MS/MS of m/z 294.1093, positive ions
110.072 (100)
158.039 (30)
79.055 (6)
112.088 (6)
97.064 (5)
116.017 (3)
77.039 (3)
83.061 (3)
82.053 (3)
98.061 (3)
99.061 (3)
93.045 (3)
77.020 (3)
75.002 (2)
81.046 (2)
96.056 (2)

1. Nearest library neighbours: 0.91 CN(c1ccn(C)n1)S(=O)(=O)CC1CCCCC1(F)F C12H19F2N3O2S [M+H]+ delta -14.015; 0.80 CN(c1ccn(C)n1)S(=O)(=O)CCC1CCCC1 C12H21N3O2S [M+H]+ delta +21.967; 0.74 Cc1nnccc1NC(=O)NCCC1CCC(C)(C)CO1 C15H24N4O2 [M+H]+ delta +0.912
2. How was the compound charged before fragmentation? [M+H]+
3. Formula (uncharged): C11H17F2N3O2S
4. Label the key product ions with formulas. 112.088 C5H10N3+; 83.061 C4H7N2+; 82.053 C4H6N2+; 77.039 C6H5+
5. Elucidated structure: CN(c1ccn(C)n1)S(=O)(=O)CC1C(C)(C)C1(F)F
6. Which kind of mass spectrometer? Bruker timsTOF Pro 2
7. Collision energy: 40 eV
